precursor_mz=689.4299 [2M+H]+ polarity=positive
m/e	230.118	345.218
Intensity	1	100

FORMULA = C20H28N2O3
SMILES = C1CC(C)C(O)CN1C(=O)c1c(C)n(CCC)c2ccc(OC)cc12
INSTRUMENT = Bruker timsTOF Pro 2
COLLISION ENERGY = 20 eV
CCS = 255.3
